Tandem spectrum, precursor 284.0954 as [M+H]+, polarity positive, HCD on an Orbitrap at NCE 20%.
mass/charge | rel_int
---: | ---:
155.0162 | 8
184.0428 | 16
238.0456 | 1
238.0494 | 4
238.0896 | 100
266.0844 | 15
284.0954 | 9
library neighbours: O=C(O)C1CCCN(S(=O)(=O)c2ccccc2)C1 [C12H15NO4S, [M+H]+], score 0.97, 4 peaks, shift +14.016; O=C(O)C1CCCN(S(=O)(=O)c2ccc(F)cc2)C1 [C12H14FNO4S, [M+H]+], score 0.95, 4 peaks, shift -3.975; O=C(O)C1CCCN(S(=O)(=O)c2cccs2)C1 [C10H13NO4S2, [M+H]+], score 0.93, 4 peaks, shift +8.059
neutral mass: 283.0878
candidate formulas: C13H17NO4S (+1.0 ppm), C11H19F2NOS2 (+1.8 ppm), C15H19Cl2N (-4.7 ppm); 15 CHNOPSFCl formulas within 5 ppm
formula: C13H17NO4S
precursor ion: C13H18NO4S+
neutral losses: H2O (water) to 266.0844, CH2O2 (formic acid (or H2O + CO)) to 238.0896
smiles: O=S(=O)(c1ccc(C)cc1)N1CCCC(C(=O)O)C1
